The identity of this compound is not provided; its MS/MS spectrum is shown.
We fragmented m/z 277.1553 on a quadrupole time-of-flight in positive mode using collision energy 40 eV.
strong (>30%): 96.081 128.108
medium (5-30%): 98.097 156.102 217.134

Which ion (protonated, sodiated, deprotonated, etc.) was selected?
[M+H]+
Neutral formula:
C15H20N2O3
Assigned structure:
COC(=O)C1CCCCN1CC(=O)Nc1ccccc1
